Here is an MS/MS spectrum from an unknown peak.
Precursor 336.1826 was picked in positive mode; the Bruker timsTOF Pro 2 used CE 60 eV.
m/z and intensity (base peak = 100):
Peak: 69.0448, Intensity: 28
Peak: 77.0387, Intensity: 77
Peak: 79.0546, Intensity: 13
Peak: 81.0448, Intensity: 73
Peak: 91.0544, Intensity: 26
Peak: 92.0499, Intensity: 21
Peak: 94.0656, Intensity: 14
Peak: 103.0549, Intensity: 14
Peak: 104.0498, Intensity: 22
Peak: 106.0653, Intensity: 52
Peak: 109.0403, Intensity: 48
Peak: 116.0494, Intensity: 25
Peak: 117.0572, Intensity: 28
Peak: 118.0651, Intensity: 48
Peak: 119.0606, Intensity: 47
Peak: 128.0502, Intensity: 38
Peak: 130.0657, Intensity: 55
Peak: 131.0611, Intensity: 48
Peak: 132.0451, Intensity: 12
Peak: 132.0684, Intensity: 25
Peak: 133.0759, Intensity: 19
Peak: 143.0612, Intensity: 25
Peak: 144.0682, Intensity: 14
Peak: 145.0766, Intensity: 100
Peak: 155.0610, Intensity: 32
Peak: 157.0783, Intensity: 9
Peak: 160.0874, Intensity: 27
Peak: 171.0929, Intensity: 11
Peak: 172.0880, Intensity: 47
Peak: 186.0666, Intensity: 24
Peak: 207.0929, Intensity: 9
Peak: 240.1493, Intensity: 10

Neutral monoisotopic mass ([M+H]+): 336.1826 - 1.0073 = 335.1753 Da
Got 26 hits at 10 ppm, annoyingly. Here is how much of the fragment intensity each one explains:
C16H22FN5O2 -1.3 ppm, 100%
C19H21N5O +2.1 ppm, 100%
C17H26N3O2P -2.8 ppm, 99%
Rather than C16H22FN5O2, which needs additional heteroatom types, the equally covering C19H21N5O is selected (+2.1 ppm, RDBE 12).
Assign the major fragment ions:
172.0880 C10H10N3+, loss of C9H12N2O
155.0610 C10H7N2+, loss of C9H15N3O
145.0766 C9H9N2+, loss of C10H13N3O
131.0611 C8H7N2+, loss of C11H15N3O
128.0502 C9H6N+, loss of C10H16N4O
118.0651 C8H8N+, loss of C11H14N4O
109.0403 C5H5N2O+, loss of C14H17N3
81.0448 C4H5N2+, loss of C15H17N3O
77.0387 C6H5+, loss of C13H17N5O; phenyl
Substructures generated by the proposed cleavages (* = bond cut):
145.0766 *c1cc(*)n(-c2ccccc2)n1
131.0611 *c1cc(C2CCCC2)nn1*
109.0403 *C(=O)Cn1ccnc1
81.0448 *Cn1ccnc1
The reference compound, O=C(Cn1ccnc1)Nc1cc(C2CCCC2)nn1-c1ccccc1, has the formula C19H21N5O.
